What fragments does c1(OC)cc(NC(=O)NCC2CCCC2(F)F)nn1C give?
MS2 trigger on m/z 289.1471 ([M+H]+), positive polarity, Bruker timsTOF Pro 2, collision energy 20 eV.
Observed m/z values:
mz_array = [128.082,136.094,154.062,171.089,183.089,249.136,269.142,289.148]
intensity_array = [7,14,53,3,15,8,10,100]
ion = ["C5H10N3O+","C6H12F2N+","C6H8N3O2+","C6H11N4O2+","C7H11N4O2+","C12H17N4O2+","C12H18FN4O2+","C12H19F2N4O2+"]
CCS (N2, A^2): 166.8
